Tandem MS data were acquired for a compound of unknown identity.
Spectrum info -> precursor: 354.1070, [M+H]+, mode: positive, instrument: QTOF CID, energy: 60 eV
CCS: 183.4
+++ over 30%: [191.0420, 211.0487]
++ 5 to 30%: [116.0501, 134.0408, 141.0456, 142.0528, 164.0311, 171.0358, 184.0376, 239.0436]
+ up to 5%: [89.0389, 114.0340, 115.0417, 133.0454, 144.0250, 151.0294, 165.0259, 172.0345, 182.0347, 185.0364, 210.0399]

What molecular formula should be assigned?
C16H14F3N3O3
Top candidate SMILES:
OC(=O)C1CCCN1C(=O)c1ccc(-n2ccc(C(F)(F)F)n2)cc1
